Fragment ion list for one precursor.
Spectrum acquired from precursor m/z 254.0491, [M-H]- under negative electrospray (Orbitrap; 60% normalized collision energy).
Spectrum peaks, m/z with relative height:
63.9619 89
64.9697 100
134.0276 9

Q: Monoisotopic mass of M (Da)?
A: 255.0565
Q: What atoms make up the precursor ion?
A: C11H12NO4S-
Q: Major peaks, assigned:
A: 134.0276 C4H8NO2S-, 64.9697 HO2S-, 63.9619 O2S-
Q: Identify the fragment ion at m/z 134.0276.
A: C4H8NO2S-
Q: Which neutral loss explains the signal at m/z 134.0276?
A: C7H4O2
Q: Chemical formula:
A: C11H13NO4S
Q: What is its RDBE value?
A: 6
Q: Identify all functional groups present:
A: carboxylic acid, sulfonamide, benzene ring
Q: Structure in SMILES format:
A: C(C=C)N(C)S(=O)(=O)c1cccc(C(=O)O)c1
